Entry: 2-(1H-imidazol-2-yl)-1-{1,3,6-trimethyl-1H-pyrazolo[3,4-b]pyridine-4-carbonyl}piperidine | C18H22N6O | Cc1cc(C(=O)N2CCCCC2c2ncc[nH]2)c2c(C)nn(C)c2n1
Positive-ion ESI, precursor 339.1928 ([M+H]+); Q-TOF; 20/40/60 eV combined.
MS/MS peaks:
x = 160.0875 | relInt = 100
x = 339.1938 | relInt = 93
x = 188.0823 | relInt = 53
x = 84.0815 | relInt = 19
x = 135.0921 | relInt = 12
x = 119.0610 | relInt = 7
x = 92.0501 | relInt = 6
x = 120.0592 | relInt = 6
x = 133.0762 | relInt = 5
x = 271.1550 | relInt = 4
x = 256.1202 | relInt = 4
x = 134.0727 | relInt = 4
Collision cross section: 185.1
